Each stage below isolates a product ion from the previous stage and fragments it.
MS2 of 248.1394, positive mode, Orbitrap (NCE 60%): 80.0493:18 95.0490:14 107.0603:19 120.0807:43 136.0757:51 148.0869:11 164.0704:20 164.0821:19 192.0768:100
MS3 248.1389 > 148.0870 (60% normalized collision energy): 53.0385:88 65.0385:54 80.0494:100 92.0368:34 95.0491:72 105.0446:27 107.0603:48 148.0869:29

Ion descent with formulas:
C13H18N3O2+ -(C5H8O2)-> C8H10N3+
State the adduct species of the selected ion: [M+H]+. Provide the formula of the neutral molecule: C13H17N3O2. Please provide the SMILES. Cc1cc(C(=O)O)c2c(C)nn(C(C)(C)C)c2n1.
